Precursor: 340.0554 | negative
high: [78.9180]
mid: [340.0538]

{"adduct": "[M-H]-", "neutral_mass": "341.0627", "formula": "C15H20BrNO3", "groups": "carboxylic acid, aniline nitrogen, benzene ring, aryl bromide", "smiles": "CCN(c1cc(Br)cc(C(=O)O)c1C)C1CCOCC1", "instrument": "Orbitrap ID-X", "collision_energy": "NCE 20%"}
